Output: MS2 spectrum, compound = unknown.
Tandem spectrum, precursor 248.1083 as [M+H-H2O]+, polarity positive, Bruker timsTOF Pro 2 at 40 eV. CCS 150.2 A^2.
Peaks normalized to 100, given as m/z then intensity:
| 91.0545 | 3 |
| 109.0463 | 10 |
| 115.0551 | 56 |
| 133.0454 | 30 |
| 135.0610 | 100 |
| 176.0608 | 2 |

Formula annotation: C14H16FNO3
Enter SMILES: CCN(CC(=O)O)C(=O)C1(c2ccccc2F)CC1
